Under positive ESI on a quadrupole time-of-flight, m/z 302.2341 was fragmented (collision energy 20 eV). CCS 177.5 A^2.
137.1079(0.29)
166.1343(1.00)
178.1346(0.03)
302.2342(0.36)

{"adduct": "[M+H]+", "candidate_formulas": "C17H27N5 (+0.6 ppm), C14H28FN5O (-3.2 ppm), C16H32ClN3 (-5.5 ppm), C17H32FNS (+9.5 ppm); 5 CHNOPSFCl formulas within 10 ppm", "formula": "C17H27N5", "smiles": "CC(C)(C)c1n[nH]cc1CNCCc1cn2c(n1)CCCC2", "name": "[(3-tert-butyl-1H-pyrazol-4-yl)methyl](2-{5H,6H,7H,8H-imidazo[1,2-a]pyridin-2-yl}ethyl)amine"}
